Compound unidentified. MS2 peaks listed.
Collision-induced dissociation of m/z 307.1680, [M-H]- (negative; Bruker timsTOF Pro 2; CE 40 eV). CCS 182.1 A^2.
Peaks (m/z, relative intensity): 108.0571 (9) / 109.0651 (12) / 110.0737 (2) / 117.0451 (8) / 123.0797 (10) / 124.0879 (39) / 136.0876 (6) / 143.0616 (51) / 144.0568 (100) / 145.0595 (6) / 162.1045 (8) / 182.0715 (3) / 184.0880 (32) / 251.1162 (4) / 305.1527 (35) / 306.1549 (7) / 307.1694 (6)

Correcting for [M-H]-, the parent compound comes out at 307.1680 + 1.0073 = 308.1753 Da.
23 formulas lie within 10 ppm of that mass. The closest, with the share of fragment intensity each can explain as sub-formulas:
C17H20N6 +1.1 ppm, 96%
C14H21FN6O -2.6 ppm, 94%
C16H25ClN4 -4.9 ppm, 84%
C16H24N2O4 +5.4 ppm, 79%
C14H24N6S -9.9 ppm, 94%
Tied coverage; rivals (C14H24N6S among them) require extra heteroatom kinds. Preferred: C17H20N6, +1.1 ppm, RDBE 11.
So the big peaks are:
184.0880 C11H10N3-, loss of C6H9N3
162.1045 C9H12N3-, loss of C8H7N3
144.0568 C8H6N3-, loss of C9H13N3
143.0616 C9H7N2-, loss of C8H12N4
124.0879 C6H10N3-, loss of C11H9N3
123.0797 C6H9N3-, loss of C11H10N3
117.0451 C7H5N2-, loss of C10H14N4
109.0651 C5H7N3-, loss of C12H12N3
108.0571 C5H6N3-, loss of C12H13N3
Fragment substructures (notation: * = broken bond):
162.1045 *C1CCc2nc(C(C)C)nn2C1
144.0568 *Nc1cnc2ccccc2n1
109.0651 *c1nc(C(C)C)nn1*
108.0571 *c1nc(C(C)C)nn1*
Everything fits CC(C)c1nc2n(n1)CC(Nc1cnc3ccccc3n1)CC2, a C17H20N6 molecule.
